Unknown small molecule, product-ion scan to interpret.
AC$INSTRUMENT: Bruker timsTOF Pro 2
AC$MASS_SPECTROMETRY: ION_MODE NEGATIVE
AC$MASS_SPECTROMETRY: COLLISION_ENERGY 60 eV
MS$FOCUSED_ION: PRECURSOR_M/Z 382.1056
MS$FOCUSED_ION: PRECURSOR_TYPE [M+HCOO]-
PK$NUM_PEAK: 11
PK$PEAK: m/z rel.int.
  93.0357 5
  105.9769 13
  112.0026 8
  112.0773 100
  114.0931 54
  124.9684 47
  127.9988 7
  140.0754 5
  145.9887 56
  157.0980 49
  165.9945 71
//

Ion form [M+HCOO]-; neutral M computed as 382.1056 - 44.9982 = 337.1074.
Of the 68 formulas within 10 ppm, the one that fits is C13H18F3N3O2S (+0.6 ppm, RDBE 5).
Consistent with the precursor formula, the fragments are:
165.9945 C5H3F3NS-, loss of C9H16N2O4
157.0980 C7H13N2O2-, loss of C7H6F3NO2S
114.0931 C6H12NO-, loss of C8H7F3N2O3S
112.0773 C6H10NO-, loss of C8H9F3N2O3S
ID: O=C(NCCc1nc(C(F)(F)F)cs1)NC1CCCCC1O  FORMULA: C13H18F3N3O2S
